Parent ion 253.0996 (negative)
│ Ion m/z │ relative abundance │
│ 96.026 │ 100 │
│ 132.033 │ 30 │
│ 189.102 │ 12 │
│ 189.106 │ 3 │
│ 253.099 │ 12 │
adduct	[M-H]-
formula	C12H15FN2O3
smiles	CCC(C)C(NC(=O)c1ccncc1F)C(=O)O
name	(2S,3S)-2-[(3-fluoropyridin-4-yl)formamido]-3-methylpentanoic acid
instrument	Bruker timsTOF Pro 2
collision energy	20 eV
ccs	158.5
